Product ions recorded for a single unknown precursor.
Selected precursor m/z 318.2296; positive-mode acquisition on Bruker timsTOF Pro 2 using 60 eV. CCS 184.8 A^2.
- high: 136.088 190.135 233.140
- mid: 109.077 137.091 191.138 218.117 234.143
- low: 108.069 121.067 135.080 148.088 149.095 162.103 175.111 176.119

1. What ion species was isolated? [M+H]+
2. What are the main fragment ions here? 233.140 C12H17N4O+; 218.117 C11H14N4O+; 190.135 C11H16N3+; 176.119 C10H14N3+; 162.103 C9H12N3+; 136.088 C7H10N3+; 109.077 C6H9N2+
3. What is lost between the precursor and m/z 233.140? C5H11N
4. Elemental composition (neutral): C17H27N5O
5. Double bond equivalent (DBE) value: 7
6. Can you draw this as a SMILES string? CCc1cc(N2CCC(NC(=O)N3CCCC3C)CC2)ncn1
